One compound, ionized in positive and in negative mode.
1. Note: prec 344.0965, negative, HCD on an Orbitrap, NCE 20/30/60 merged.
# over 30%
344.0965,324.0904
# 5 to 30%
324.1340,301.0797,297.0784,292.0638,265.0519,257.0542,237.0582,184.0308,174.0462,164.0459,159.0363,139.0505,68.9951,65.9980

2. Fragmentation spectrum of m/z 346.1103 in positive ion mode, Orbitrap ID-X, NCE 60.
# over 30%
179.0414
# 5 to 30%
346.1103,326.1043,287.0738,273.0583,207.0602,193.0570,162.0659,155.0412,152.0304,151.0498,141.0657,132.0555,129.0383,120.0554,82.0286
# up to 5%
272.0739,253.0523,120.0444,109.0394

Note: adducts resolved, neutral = 345.1038 from 344.0965 as [M-H]-; 345.1030 from 346.1103 as [M+H]+.
1. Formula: C16H13F2N5O2
2. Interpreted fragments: from the [M+H]+ precursor, 326.1043 C16H13FN5O2+, 272.0739 C13H8F2N5+, 141.0657 C6H9N2O2+, 129.0383 C6H5F2N+, 109.0394 C5H5N2O+
3. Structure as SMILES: COC(=O)c1cnn(-c2cc(Nc3c(F)cccc3F)ncn2)c1C
